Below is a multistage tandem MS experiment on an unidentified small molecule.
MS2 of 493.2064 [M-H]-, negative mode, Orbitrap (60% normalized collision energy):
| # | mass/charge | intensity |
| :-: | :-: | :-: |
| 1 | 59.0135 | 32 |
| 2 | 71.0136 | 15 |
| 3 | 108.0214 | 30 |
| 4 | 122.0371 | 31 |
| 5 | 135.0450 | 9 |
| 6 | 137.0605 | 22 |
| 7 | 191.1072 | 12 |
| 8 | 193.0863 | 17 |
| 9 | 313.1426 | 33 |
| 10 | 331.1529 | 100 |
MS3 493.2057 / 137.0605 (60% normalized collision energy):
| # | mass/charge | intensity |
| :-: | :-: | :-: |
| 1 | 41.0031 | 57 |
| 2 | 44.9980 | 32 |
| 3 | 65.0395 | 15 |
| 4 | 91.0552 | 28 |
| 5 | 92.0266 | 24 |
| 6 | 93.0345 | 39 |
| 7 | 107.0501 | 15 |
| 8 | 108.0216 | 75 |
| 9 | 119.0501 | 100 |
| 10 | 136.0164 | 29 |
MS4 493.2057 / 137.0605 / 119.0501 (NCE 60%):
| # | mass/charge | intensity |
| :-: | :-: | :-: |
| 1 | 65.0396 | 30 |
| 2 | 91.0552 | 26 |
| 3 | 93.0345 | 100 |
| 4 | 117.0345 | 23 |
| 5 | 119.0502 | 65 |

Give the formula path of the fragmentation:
C25H33O10-, minus C17H24O8 gives C8H9O2-, minus H2O gives C8H7O-
{"formula": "C25H34O10", "class": "Linear diarylheptanoids", "smiles": "OCC1OC(OC(CCCCc2ccc(O)c(O)c2)CCc2ccc(O)c(O)c2)C(O)C(O)C1O", "name": "Rubranoside A", "main_genus": "Alnus"}
